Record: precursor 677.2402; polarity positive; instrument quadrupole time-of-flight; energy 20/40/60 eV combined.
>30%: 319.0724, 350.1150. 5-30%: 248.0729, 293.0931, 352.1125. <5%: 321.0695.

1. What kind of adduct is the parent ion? [2M+Na]+
2. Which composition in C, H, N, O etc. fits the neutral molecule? C14H21N3O4S
3. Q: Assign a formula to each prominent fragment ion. 319.0724 C13H16N2NaO4S+; 293.0931 C12H18N2NaO3S+
4. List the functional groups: amide, imide, sulfone, aniline nitrogen, urea, benzene ring
5. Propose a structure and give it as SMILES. CNC(=O)NC(=O)CNc1cccc(CS(=O)(=O)C(C)C)c1
